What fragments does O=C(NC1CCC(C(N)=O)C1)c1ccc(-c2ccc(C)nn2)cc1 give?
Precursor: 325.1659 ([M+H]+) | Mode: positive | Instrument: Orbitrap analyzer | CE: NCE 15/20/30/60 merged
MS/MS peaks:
(111.0916,2%)
(115.0539,4%)
(129.0332,12%)
(168.0680,4%)
(169.0757,76%)
(171.0915,2%)
(197.0708,100%)
(308.1394,4%)
(325.1656,34%)
